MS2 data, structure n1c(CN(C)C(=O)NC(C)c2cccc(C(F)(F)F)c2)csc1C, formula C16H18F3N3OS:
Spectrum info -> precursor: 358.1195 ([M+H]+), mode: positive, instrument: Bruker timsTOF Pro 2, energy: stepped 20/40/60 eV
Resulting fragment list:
- >30%: 112.022, 143.065
- 5-30%: 70.995
- <5%: 114.018, 133.045, 145.061, 153.052
